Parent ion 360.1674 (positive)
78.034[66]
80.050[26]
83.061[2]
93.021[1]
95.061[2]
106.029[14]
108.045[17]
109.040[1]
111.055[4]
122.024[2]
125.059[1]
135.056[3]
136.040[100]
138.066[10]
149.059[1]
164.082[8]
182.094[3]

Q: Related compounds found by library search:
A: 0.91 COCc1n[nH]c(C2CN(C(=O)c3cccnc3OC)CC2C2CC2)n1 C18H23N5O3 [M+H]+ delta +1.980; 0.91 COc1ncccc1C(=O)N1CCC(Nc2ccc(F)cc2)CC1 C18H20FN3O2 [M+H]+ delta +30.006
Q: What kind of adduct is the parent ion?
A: [M+H]+
Q: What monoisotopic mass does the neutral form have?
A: 359.1594
Q: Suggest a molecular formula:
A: C17H21N5O4
Q: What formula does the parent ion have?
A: C17H22N5O4+
Q: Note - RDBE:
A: 10
Q: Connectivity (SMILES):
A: COc1ncccc1C(=O)N1CCOC(CNc2nccn(C)c2=O)C1
Q: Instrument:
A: Bruker timsTOF Pro 2
Q: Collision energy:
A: 60 eV
Q: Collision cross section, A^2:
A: 182.6
